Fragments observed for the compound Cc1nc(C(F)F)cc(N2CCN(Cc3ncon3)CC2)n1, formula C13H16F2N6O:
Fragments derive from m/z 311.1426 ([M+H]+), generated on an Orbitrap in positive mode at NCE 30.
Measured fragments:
s [30-100%]: 311.1423 [C13H17F2N6O+] 241.1258 [C11H15F2N4+] 212.0993 [C10H12F2N3+] 186.0836 [C8H10F2N3+]
m [5-30%]: 82.0649 [C5H8N+]
w [0-5%]: 225.0946 [C10H11F2N4+] 210.0837 [C10H10F2N3+] 198.0838 [C9H10F2N3+] 184.0682 [C8H8F2N3+] 160.0680 [C6H8F2N3+] 83.0601 [C4H7N2+] 56.0494 [C3H6N+]
